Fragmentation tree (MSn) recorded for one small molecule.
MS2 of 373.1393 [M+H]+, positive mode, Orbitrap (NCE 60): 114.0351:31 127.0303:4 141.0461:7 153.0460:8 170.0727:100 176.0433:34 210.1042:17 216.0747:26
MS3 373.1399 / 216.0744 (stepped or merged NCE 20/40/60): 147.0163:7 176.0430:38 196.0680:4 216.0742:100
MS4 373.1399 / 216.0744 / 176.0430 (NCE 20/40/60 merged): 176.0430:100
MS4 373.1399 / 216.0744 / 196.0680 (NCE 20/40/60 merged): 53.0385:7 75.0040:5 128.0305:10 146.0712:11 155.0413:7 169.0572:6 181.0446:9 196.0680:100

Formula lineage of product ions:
C15H17F4N6O+, minus C6H8FN3O gives C9H9F3N3+, minus C3H4 gives C6H5F3N3+
C15H17F4N6O+, minus C6H8FN3O gives C9H9F3N3+, minus FH gives C9H8F2N3+
- What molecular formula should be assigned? C15H16F4N6O
- Putative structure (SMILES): Cc1nc(N(C)CC2CN(c3cc(C(F)(F)F)ncn3)C2)[nH]c(=O)c1F
